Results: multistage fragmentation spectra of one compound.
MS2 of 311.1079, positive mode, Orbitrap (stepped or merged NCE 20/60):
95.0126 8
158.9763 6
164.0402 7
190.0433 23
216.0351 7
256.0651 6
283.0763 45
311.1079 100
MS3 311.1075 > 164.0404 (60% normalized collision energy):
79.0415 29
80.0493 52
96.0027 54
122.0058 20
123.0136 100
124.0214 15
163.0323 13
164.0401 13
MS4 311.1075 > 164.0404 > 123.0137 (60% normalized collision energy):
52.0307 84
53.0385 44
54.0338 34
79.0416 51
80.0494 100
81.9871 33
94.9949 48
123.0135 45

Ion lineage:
C15H15N6S+ -(C7H7N4)-> C8H8N2S+ -(C2H3N)-> C6H5NS+
Precursor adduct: [M+H]+. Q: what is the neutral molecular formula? C15H14N6S. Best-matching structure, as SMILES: CCn1cnc2c(Nc3ccc4sc(C)nc4c3)ncnc21.
